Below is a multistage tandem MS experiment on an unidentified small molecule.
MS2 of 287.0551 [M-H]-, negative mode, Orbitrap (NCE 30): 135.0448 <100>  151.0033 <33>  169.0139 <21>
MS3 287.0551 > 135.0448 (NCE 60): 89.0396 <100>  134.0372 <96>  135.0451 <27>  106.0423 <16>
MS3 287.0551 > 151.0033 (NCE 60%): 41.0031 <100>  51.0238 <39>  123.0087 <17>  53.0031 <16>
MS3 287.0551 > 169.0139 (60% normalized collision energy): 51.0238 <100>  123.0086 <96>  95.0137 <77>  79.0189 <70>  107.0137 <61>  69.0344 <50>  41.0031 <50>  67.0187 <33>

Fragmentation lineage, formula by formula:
C15H11O6- -(C7H4O4)-> C8H7O2-
C15H11O6- -(C8H8O2)-> C7H3O4-
{"formula": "C15H12O6", "class": "Chalcones and dihydrochalcones", "smiles": "O=C(C=Cc1ccc(O)c(O)c1)c1ccc(O)c(O)c1O", "name": "Okanin", "reported_from": "Cacia confusa, Acacia confusa, Bidens pilosa, Bidens frondosa and 10 more"}
